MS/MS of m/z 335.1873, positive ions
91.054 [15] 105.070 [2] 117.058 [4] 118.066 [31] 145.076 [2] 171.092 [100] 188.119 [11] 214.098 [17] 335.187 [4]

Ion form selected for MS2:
[M+H]+
Formulas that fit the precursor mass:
C20H22N4O (+2.0 ppm), C9H25ClF2N8O (-2.3 ppm), C12H23F5N4O (+2.5 ppm), C19H26O5 (+6.0 ppm), C13H19FN10 (+6.6 ppm); 32 CHNOPSFCl formulas within 10 ppm
Candidate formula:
C20H22N4O
Which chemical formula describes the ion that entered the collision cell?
C20H23N4O+
Assigned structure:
CC(NC(=O)NCCc1ccccc1)c1nc(-c2ccccc2)c[nH]1
Instrument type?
Bruker timsTOF Pro 2
Collision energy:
stepped 20/40/60 eV
Collision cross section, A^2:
180.6
